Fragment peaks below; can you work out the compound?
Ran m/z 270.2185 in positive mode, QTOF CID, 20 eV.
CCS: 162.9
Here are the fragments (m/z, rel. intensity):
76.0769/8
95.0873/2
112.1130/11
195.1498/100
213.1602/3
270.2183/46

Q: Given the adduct [M+H]+, what is the neutral mass? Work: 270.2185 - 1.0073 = 269.2112 Da.
Searched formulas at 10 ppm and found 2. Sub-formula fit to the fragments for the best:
C14H27N3O2 +3.3 ppm, 83%
C7H24FN9O +9.1 ppm, 81%
The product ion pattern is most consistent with C14H27N3O2 (mass error +3.3 ppm, RDBE 3).
Product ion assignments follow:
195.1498 C11H19N2O+, loss of C3H9NO
112.1130 C7H14N+, loss of C7H14N2O2
76.0769 C3H10NO+, loss of C11H18N2O
All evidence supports C14H27N3O2 with the connectivity CN(CCO)C1(CNC(=O)NC2CC2)CCCCC1.
